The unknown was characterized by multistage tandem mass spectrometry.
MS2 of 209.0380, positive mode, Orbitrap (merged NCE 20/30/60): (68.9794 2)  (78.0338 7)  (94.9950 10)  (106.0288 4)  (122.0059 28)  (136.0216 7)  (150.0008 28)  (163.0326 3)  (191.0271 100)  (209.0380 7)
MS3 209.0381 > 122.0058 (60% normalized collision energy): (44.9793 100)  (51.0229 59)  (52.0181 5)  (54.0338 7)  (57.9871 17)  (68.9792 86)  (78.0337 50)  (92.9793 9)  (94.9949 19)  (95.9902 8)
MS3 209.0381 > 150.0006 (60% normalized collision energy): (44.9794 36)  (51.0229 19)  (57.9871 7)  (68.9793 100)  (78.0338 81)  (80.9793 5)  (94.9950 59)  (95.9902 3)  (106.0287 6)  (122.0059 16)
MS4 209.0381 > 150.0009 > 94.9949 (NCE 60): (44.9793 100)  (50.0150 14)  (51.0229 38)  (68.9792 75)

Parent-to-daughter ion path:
C9H9N2O2S+ -(C2H5NO)-> C7H4NOS+ -(C2HNO)-> C5H3S+
Question: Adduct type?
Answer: [M+H]+
Question: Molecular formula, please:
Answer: C9H8N2O2S
Question: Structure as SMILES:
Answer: O=C(O)c1c[nH]cc1-c1csc(C)n1
Question: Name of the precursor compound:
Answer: 4-(2-methyl-1,3-thiazol-4-yl)-1H-pyrrole-3-carboxylic acid
